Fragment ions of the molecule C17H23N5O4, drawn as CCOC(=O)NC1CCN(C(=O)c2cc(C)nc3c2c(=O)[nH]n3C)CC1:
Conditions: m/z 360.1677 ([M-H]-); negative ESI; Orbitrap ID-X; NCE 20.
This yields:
- picco 271.1198: 100 (C14H15N4O2-)
- picco 314.1266: 39 (C15H16N5O3-)
- picco 41.9980: 19 (CNO-)
- picco 360.1686: 7 (C17H22N5O4-)
